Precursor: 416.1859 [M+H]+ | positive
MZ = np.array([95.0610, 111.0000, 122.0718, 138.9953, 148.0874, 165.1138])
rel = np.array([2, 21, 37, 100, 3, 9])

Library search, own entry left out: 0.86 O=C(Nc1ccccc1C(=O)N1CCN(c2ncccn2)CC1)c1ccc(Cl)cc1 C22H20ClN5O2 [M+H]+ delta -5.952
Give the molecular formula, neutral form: C21H26ClN5O2
Which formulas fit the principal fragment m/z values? 138.9953 C7H4ClO+, 122.0718 C6H8N3+, 111.0000 C6H4Cl+
Any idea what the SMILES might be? CCC(C)C(NC(=O)c1ccc(Cl)cc1)C(=O)N1CCN(c2cnccn2)CC1
MS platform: Bruker timsTOF Pro 2
Which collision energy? 60 eV
Collision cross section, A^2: 194.9
